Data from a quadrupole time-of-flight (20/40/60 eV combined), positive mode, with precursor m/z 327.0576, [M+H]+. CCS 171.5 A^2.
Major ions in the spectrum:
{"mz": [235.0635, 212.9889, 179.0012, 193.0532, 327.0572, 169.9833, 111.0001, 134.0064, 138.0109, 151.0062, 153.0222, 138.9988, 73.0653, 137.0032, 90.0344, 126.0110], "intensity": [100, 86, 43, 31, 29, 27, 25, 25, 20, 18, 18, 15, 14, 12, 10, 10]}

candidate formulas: C10H13F6O3P (-1.0 ppm), C14H15ClN2O3S (+3.5 ppm), C8H15Cl2F3N4O2 (-6.4 ppm), C11H15FO8S (+9.7 ppm); 106 CHNOPSFCl formulas within 10 ppm
formula: C14H15ClN2O3S
smiles: c1(-c2ccccc2Cl)nnc(SC(C(=O)OC)C(C)C)o1
name: methyl 2-{[5-(2-chlorophenyl)-1,3,4-oxadiazol-2-yl]sulfanyl}-3-methylbutanoate
